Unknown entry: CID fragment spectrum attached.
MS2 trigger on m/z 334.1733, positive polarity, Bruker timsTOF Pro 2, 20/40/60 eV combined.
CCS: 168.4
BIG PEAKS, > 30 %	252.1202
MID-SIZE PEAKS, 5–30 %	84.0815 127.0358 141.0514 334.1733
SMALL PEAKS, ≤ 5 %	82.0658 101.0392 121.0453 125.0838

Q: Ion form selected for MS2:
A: [M+H]+
Q: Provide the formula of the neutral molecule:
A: C18H21F2N3O
Q: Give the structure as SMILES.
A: Cc1nccn1CC1CCCN1C(=O)CCc1cccc(F)c1F
